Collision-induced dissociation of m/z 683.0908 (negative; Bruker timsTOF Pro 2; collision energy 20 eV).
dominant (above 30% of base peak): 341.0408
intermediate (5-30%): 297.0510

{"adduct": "[2M-H]-", "formula": "C14H12F2N2O4S"}
